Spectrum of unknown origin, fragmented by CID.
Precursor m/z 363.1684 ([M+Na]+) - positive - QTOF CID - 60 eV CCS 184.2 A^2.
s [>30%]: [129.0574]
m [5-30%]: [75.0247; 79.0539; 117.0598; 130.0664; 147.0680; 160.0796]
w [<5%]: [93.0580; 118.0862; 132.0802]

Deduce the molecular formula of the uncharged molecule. C20H24N2O3
Q: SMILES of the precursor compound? CN1CCOC(C(=O)NCc2ccccc2COc2ccccc2)C1
